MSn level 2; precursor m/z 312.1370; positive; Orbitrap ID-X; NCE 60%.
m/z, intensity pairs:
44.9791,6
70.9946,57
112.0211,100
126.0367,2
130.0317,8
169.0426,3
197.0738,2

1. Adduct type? [M+H]+
2. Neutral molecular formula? C14H21N3O3S
3. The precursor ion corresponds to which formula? C14H22N3O3S+
4. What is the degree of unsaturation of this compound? 6
5. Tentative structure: Cc1nc(CN2CCOC(C(=O)N3CCOCC3)C2)cs1
